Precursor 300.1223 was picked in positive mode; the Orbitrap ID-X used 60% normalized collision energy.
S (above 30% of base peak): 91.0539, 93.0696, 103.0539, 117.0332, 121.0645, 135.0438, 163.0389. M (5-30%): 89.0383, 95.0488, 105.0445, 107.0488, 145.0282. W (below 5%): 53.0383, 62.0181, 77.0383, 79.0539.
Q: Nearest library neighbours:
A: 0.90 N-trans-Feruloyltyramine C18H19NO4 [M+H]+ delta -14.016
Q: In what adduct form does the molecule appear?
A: [M+H]+
Q: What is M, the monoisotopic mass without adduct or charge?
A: 299.1158
Q: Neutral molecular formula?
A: C17H17NO4
Q: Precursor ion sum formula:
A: C17H18NO4+
Q: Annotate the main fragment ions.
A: 163.0389 C9H7O3+, 135.0438 C8H7O2+, 121.0645 C8H9O+, 103.0539 C8H7+, 93.0696 C7H9+
Q: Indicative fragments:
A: 163.0389 = caffeoyl acylium, 107.0488 = hydroxybenzyl, 91.0539 = benzyl/tropylium
Q: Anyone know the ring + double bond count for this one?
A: 10
Q: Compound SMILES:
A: O=C(C=Cc1ccc(O)c(O)c1)NCCc1ccc(O)cc1
Q: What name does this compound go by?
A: n-trans-caffeoyltyramine
Q: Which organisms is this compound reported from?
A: Lycium chinense, Limoniastrum guyonianum and 4 more
